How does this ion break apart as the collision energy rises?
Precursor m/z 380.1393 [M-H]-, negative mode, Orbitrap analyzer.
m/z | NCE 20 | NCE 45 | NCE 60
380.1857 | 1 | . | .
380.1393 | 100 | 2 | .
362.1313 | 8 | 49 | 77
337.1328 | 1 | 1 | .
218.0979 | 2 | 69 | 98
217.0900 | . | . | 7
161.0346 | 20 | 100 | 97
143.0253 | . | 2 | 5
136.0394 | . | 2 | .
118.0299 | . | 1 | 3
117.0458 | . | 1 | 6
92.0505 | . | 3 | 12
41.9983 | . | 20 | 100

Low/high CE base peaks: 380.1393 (C24H18N3O2-) / 41.9983 (CNO-).
fragments	362.1313 C24H16N3O-, 218.0979 C16H12N-, 161.0346 C8H5N2O2-, 92.0505 C6H6N-, 41.9983 CNO-
formula	C24H19N3O2
smiles	Cc1ccc(-c2cc(C(=O)Nc3ccccc3C(N)=O)c3ccccc3n2)cc1
